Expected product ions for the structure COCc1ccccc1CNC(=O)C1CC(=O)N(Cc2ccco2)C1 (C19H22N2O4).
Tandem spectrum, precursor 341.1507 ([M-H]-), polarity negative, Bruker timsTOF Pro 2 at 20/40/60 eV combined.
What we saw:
Large, 30-100% at m/z 232.0977 341.1501 98.0254.
Medium, 5-30% at m/z 207.0779.
Small, 0-5% at m/z 116.0495 309.1225.
CCS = 184.9
